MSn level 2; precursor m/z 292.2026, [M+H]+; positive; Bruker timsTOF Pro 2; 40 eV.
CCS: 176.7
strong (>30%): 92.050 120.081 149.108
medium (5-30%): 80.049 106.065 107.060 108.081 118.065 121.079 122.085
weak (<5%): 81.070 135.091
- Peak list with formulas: 149.108 C9H13N2+, 122.085 C7H10N2+, 120.081 C8H10N+, 108.081 C7H10N+, 107.060 C6H7N2+, 106.065 C7H8N+, 92.050 C6H6N+, 80.049 C5H6N+
- What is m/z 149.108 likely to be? C9H13N2+
- Anyone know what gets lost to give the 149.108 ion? C7H13NO2
- Anyone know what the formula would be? C16H25N3O2
- RDB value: 6
- Functional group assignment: urea; pyridine
- Can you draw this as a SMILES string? C(CC)(c1ccncc1)N(C)C(=O)NCCC1CCCO1
